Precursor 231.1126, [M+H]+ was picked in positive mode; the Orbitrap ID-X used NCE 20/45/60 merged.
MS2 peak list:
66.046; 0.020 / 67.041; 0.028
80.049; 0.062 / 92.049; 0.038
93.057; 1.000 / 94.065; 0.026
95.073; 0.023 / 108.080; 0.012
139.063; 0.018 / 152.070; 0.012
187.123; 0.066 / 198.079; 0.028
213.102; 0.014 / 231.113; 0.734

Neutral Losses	CO2 (carbon dioxide) to 187.123
Formula	C13H14N2O2
Groups	carboxylic acid; pyridine
Smiles	Cc1cc(C(=O)O)c(C)n1Cc1ccncc1
